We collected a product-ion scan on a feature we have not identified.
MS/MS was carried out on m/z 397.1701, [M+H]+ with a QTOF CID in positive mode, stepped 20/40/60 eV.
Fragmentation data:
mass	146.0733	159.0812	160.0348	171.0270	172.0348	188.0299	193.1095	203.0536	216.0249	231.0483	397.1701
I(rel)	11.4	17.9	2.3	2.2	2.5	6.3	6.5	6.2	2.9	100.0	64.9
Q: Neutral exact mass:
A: 396.1620
Q: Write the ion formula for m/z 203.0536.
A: C12H11OS+
Q: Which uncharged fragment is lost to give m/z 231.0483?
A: C8H14N4
Q: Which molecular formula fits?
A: C21H24N4O2S
Q: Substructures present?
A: amide, methoxy, benzene ring, piperazine, thiophene, imidazole
Q: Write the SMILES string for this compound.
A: COc1ccc(-c2cc(C(=O)N3CCN(c4nccn4C)CC3)sc2C)cc1
